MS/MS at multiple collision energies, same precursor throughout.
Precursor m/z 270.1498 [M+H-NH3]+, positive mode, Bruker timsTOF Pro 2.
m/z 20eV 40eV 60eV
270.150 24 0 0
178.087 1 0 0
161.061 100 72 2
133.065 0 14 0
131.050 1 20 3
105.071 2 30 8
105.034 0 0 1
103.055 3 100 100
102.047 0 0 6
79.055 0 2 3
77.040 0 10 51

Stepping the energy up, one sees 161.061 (C10H9O2+) lose its lead to 103.055 (C8H7+).
Which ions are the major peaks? 161.061 C10H9O2+, 133.065 C9H9O+, 131.050 C9H7O+, 105.071 C8H9+, 103.055 C8H7+, 77.040 C6H5+. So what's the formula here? C17H22N2O2. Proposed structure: C(=O)(NC1CC(N)C12CCC2)c1cccc2c1CCOC2. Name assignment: N-{3-aminospiro[3.3]heptan-1-yl}-3,4-dihydro-1H-2-benzopyran-5-carboxamide.
